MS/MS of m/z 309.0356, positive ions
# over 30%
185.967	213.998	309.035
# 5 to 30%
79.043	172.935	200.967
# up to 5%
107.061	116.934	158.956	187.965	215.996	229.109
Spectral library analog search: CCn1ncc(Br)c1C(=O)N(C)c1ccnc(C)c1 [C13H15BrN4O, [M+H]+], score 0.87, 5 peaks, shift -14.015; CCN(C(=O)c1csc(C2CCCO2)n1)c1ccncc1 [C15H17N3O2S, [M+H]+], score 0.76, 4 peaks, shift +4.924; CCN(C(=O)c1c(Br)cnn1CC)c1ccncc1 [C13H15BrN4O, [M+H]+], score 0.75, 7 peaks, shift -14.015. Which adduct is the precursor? [M+H]+. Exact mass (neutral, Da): 308.0273. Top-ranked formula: C12H13BrN4O. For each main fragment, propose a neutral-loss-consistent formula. 213.998 C7H9BrN3+; 200.967 C6H6BrN2O+; 185.967 C5H5BrN3+; 172.935 C4H2BrN2O+; 79.043 C5H5N+. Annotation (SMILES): c1ncccc1N(C)C(=O)c1nn(CC)cc1Br. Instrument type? Bruker timsTOF Pro 2. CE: stepped 20/40/60 eV. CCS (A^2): 165.0.
